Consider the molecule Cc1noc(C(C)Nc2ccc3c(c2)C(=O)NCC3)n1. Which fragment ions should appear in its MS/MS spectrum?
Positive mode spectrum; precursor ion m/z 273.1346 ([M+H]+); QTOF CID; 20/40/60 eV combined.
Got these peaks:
strong (>30%): 146.097 189.103
medium (5-30%): 115.053 131.074
weak (<5%): 77.039 79.054 91.056 105.060 105.069 118.063 119.069 119.085 128.064 129.070 130.068 143.073 171.092
